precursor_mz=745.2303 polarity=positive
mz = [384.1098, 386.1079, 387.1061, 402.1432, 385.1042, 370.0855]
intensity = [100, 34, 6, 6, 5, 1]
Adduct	[2M+Na]+
Formula	C18H20ClN3O3
Rdbe	10
Instrument	Bruker timsTOF Pro 2
Collision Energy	40 eV
Ccs	265.8
